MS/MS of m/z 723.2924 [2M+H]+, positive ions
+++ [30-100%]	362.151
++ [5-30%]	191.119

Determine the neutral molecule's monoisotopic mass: 361.1426. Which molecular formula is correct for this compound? C21H19N3O3. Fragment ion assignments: 362.151 C21H20N3O3+; 191.119 C11H15N2O+. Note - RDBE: 14. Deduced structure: C(=O)(c1c[nH]c(=O)c2ccccc12)N1CC(C(N)=O)C(c2ccccc2)C1. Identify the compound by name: rac-(3R,4S)-1-(1-oxo-1,2-dihydroisoquinoline-4-carbonyl)-4-phenylpyrrolidine-3-carboxamide. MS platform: Bruker timsTOF Pro 2. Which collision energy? 20 eV. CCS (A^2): 267.5.
